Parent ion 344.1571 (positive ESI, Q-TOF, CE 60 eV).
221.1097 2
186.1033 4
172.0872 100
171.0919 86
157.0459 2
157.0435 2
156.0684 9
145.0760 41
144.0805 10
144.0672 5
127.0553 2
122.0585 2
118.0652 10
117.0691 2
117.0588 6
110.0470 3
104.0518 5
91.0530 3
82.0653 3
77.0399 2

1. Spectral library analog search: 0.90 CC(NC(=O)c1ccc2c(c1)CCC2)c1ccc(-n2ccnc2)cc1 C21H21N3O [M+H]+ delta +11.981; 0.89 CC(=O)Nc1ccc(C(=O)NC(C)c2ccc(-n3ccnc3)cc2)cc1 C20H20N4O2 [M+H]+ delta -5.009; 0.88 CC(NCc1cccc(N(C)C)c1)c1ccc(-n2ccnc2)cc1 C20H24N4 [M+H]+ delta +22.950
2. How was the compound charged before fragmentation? [M+H]+
3. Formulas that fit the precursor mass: C19H19F2N3O (+0.6 ppm), C9H17F4N9O (+1.8 ppm), C13H30ClN3OS2 (-6.0 ppm); 50 CHNOPSFCl formulas within 10 ppm
4. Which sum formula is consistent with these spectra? C19H19F2N3O
5. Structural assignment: c1cn(-c2ccc(C(C)NCc3cccc(OC(F)F)c3)cc2)cn1
